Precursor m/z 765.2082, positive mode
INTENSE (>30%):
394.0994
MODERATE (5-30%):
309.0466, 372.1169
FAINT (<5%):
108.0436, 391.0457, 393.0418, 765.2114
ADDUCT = [2M+Na]+
FORMULA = C16H16F3N3O4
PRECURSOR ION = C32H32F6N6NaO8+
SMILES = O=C1CCCN1C(=O)NC1CCN(c2cccc(OC(F)(F)F)c2)C1=O
INSTRUMENT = Bruker timsTOF Pro 2
COLLISION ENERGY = stepped 20/40/60 eV
CCS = 250.7
